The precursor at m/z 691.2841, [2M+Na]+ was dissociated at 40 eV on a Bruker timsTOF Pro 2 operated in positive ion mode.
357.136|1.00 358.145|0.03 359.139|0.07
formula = C16H22N4O2S
